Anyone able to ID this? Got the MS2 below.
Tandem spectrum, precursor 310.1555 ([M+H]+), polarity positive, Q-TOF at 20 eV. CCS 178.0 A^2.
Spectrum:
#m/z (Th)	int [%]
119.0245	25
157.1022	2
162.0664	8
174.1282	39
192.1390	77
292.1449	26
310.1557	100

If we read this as [M+H]+, the neutral should be 310.1555 - 1.0073 = 309.1482 Da.
Searched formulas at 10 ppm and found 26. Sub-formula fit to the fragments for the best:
C18H19N3O2 +1.6 ppm, 100%
C15H20FN3O3 -2.1 ppm, 100%
C13H20ClN7 +4.4 ppm, 85%
C11H16FN9O +6.6 ppm, 100%
Fragment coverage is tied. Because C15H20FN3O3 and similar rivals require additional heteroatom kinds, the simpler C18H19N3O2 is chosen (+1.6 ppm; RDBE 11).
With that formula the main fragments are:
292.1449 C18H18N3O+, loss of water (H2O)
192.1390 C12H18NO+, loss of C6H2N2O
174.1282 C12H16N+, loss of C6H4N2O2
162.0664 C8H8N3O+, loss of C10H12O
119.0245 C6H3N2O+, loss of C12H17NO
Substructure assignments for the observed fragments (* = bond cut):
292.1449 *CC1CN(C(=O)c2c[nH]c(C#N)c2)CCC1c1ccccc1
192.1390 *N1CCC(c2ccccc2)C(CO)C1
174.1282 *CC1CN(*)CCC1c1ccccc1
119.0245 *C(=O)c1c[nH]c(C#N)c1
Hit: 4-[(3R,4R)-3-(hydroxymethyl)-4-phenylpiperidine-1-carbonyl]-1H-pyrrole-2-carbonitrile, C18H19N3O2, C1(c2ccccc2)CCN(C(=O)c2c[nH]c(C#N)c2)CC1CO
